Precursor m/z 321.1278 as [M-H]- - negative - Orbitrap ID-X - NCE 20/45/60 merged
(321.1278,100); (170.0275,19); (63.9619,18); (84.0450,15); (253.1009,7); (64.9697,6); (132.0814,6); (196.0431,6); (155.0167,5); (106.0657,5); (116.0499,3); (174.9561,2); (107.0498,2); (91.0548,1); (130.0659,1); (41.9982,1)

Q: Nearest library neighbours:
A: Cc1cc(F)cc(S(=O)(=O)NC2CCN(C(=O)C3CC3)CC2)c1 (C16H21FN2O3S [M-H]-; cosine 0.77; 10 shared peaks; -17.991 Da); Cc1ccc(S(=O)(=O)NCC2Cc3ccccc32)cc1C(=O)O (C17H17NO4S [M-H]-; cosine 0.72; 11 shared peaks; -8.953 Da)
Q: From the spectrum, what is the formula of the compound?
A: C16H22N2O3S
Q: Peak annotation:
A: 253.1009 C12H17N2O2S-, 170.0275 C7H8NO2S-, 84.0450 C4H6NO-, 64.9697 HO2S-, 63.9619 O2S-
Q: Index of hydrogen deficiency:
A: 7
Q: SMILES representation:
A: Cc1ccccc1S(=O)(=O)NC1CCN(C(=O)C2CC2)CC1
